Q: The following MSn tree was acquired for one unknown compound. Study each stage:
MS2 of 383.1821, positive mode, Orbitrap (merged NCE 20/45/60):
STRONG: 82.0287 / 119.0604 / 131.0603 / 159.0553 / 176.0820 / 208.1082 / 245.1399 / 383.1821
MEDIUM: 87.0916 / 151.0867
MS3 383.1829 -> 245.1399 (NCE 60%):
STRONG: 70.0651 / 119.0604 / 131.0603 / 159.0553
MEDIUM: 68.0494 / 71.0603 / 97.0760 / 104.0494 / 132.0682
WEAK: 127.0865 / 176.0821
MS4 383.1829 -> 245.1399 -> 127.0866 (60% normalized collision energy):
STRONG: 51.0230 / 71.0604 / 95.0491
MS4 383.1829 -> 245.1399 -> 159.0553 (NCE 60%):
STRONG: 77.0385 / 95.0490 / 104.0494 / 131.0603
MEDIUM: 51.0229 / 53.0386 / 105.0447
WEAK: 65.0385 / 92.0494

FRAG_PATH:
C19H23N6O3+ -(C6H6N2O2)-> C13H17N4O+ -(C7H6N2)-> C6H11N2O+
C19H23N6O3+ -(C6H6N2O2)-> C13H17N4O+ -(C4H10N2)-> C9H7N2O+
{"adduct": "[M+H]+", "formula": "C19H22N6O3", "smiles": "Cn1c(N2CCC(NC(=O)Cn3cnc4ccccc43)C2)cc(=O)n(C)c1=O"}
